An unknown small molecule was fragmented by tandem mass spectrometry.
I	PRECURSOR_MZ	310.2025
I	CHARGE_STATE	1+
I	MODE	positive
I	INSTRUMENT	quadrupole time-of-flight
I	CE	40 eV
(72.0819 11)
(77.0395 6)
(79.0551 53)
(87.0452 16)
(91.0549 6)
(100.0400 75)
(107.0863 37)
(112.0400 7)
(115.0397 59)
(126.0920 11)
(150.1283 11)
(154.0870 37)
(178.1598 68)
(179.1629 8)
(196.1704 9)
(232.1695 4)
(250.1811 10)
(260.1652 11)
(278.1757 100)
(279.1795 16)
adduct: [M+H]+
formula: C17H27NO4
smiles: COC(=O)CCC(=O)N1CC(C)(C)OC2(CC3CCC2C3)C1
